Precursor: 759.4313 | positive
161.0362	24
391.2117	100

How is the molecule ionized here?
[2M+Na]+
Neutral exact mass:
368.2212
Formula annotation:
C21H28N4O2
Any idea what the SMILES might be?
CC(C)CN1CCC(NC(=O)c2ncccc2OCc2ccncc2)CC1
Instrument:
Bruker timsTOF Pro 2
Which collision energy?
60 eV
CCS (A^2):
292.0
